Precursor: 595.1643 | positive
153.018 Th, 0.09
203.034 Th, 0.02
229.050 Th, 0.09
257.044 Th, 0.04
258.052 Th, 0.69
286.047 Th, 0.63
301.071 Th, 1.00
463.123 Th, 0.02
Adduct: [M+H]+
Formula: C27H30O15
Precursor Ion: C27H31O15+
Fragments: 301.071 C16H13O6+; 286.047 C15H10O6+; 258.052 C14H10O5+; 257.044 C14H9O5+; 153.018 C7H5O4+
Np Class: Shikimates and Phenylpropanoids > Flavonoids
Smiles: COc1cc(-c2cc(=O)c3c(O)cc(OC4OC(CO)C(O)C(O)C4OC4OCC(O)(CO)C4O)cc3o2)ccc1O
Name: 3'-Methoxyapiin
Reported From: Apium graveolens
Instrument: Orbitrap ID-X, MSn scans merged into one pseudo-MS2
Collision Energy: stepped or merged NCE 20/30/40/60
